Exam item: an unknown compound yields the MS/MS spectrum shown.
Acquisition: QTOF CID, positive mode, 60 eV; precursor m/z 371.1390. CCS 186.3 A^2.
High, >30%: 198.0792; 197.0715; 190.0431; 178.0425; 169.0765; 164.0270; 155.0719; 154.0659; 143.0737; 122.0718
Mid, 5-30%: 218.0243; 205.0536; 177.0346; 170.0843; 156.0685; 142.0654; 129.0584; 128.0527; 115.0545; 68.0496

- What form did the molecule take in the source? [M+H]+
- Candidate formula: C18H19ClN6O
- Canonical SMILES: O=C(NCc1nc(C2CC2)n[nH]1)N1CCn2c(cc3c(Cl)cccc32)C1
